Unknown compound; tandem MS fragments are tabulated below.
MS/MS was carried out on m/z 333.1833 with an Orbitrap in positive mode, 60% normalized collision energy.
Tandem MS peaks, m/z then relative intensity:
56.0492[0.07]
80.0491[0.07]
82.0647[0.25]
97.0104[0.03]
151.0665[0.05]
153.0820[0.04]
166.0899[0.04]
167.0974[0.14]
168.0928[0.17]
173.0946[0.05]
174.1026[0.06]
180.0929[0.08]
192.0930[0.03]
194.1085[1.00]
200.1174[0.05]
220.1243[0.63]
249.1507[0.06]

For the [M+H]+ case the neutral comes to 333.1833 - 1.0073 = 332.1760 Da.
Searched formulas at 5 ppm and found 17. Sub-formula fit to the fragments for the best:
C16H21FN6O -0.2 ppm, 99%
C15H28N2O4S -2.9 ppm, 89%
C19H20N6 +3.2 ppm, 90%
C13H27F3N2O2S +4.5 ppm, 71%
Fragment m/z 151.0665 (C8H8FN2+) is derivable from C16H21FN6O only; C19H20N6 lacks the atoms for it.
Formula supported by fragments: C16H21FN6O, -0.2 ppm, RDBE 9.
Assigned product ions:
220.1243 C12H15FN3+, loss of C4H7N3O
194.1085 C10H13FN3+, loss of C6H9N3O
180.0929 C9H11FN3+, loss of C7H11N3O
168.0928 C8H11FN3+, loss of C8H11N3O
82.0647 C5H8N+, loss of C11H14FN5O
80.0491 C5H6N+, loss of C11H16FN5O
56.0492 C3H6N+, loss of C13H16FN5O
Possible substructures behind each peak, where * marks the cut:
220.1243 *CCN(CC*)c1nc(C2CC2)nc(C)c1F
168.0928 *N(*)c1nc(C2CC2)nc(C)c1F
Formula C16H21FN6O - structure Cc1nnc(CN2CCN(c3nc(C4CC4)nc(C)c3F)CC2)o1.
Isomers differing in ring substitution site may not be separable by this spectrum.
